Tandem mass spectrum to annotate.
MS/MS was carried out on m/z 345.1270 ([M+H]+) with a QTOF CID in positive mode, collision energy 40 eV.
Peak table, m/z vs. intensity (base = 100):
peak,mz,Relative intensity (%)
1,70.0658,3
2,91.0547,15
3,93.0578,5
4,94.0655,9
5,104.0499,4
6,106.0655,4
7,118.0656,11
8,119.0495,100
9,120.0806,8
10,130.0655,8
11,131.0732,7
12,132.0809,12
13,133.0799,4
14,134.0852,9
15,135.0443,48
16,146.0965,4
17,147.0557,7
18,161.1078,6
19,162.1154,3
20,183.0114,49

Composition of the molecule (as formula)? C18H20N2O3S. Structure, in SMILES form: O=S(=O)(c1ccc2c(c1)CCO2)N1CCC(Nc2ccccc2)C1.
